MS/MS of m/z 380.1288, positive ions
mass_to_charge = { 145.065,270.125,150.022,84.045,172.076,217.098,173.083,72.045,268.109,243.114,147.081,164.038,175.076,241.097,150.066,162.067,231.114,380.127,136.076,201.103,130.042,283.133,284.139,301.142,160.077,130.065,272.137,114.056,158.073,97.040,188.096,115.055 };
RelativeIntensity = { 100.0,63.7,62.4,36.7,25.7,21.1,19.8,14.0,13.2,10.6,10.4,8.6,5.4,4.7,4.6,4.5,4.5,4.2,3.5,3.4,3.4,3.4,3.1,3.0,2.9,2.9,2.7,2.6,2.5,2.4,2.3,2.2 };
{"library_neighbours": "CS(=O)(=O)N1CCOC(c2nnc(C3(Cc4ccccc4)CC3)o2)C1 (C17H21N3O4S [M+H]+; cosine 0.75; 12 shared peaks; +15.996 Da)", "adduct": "[M+H]+", "candidate_formulas": "C17H21N3O5S (+3.5 ppm), C19H19F2NO5 (-4.2 ppm), C19H18N5O2P (+4.5 ppm), C12H21F4N3O4S (+6.9 ppm); 120 CHNOPSFCl formulas within 10 ppm", "formula": "C17H21N3O5S", "fragments": "270.125 C15H16N3O2+; 268.109 C15H14N3O2+; 243.114 C14H15N2O2+; 217.098 C12H13N2O2+; 150.022 C4H8NO3S+; 145.065 C10H9O+; 84.045 C4H6NO+; 72.045 C3H6NO+", "groups": "methoxy, sulfonamide, benzene ring, morpholine", "smiles": "o1c(C2CN(S(C)(=O)=O)CCO2)nnc1C1CC1c1cccc(OC)c1", "instrument": "Bruker timsTOF Pro 2", "collision_energy": "40 eV", "ccs": "192.9"}
